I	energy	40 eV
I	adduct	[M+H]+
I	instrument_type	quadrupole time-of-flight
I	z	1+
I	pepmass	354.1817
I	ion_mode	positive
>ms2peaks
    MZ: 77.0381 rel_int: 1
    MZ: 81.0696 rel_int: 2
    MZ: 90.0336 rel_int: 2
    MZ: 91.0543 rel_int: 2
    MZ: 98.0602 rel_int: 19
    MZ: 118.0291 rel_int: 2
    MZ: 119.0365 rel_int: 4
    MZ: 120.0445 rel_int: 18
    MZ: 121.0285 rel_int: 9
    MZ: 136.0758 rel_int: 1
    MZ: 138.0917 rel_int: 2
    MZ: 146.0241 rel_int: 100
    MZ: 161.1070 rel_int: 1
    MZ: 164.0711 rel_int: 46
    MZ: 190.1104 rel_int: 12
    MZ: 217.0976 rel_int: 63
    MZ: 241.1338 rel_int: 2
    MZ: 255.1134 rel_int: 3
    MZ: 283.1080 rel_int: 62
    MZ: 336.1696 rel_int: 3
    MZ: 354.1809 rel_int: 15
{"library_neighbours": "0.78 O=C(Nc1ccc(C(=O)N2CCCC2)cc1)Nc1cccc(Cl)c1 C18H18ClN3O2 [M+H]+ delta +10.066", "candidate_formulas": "C20H23N3O3 (+1.4 ppm), C19H28ClNO3 (-3.8 ppm), C14H24N7O2P (+4.3 ppm), C15H29FNO5P (-6.6 ppm); 46 CHNOPSFCl formulas within 10 ppm", "formula": "C20H23N3O3", "fragments": "283.1080 C16H15N2O3+, 217.0976 C12H13N2O2+, 190.1104 C11H14N2O+, 164.0711 C9H10NO2+, 146.0241 C8H4NO2+, 121.0285 C7H5O2+, 120.0445 C7H6NO+, 98.0602 C5H8NO+", "smiles": "O=C(Nc1ccc(C(=O)N2CCCC2)cc1)c1noc2c1CCCCC2", "name": "N-[4-(pyrrolidine-1-carbonyl)phenyl]-4H,5H,6H,7H,8H-cyclohepta[d][1,2]oxazole-3-carboxamide"}
